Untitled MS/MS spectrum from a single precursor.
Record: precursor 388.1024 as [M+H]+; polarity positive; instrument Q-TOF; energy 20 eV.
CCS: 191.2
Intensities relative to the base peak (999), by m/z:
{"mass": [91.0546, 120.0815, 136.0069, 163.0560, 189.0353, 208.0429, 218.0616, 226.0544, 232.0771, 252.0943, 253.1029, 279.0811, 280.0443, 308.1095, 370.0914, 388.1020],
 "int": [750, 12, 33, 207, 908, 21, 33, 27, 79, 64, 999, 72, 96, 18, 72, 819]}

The [M+H]+ assignment implies a neutral mass of 388.1024 - 1.0073 = 387.0951 Da.
Accurate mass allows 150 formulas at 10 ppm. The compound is C20H18FNO4S (+2.8 ppm, 12 rings plus double bonds).
Breaking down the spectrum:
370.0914 C20H17FNO3S+, loss of water (H2O)
280.0443 C13H11FNO3S+, loss of C7H8O
232.0771 C13H11FNO2+, loss of C7H8O2S
218.0616 C12H9FNO2+, loss of C8H10O2S
189.0353 C11H6FO2+, loss of C9H13NO2S
163.0560 C10H8FO+, loss of C10H11NO3S
91.0546 C7H7+, loss of C13H12FNO4S; benzyl/tropylium
Which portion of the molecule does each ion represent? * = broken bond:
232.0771 *CCNC(=O)c1ccc(-c2ccccc2F)o1
218.0616 *CNC(=O)c1ccc(-c2ccccc2F)o1
189.0353 *C(=O)c1ccc(-c2ccccc2F)o1
163.0560 *c1ccc(-c2ccccc2F)o1
Compound: 5-(2-fluorophenyl)-N-(2-phenylmethanesulfonylethyl)furan-2-carboxamide. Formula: C20H18FNO4S. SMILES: c1ccc(CS(=O)(=O)CCNC(=O)c2ccc(-c3ccccc3F)o2)cc1.
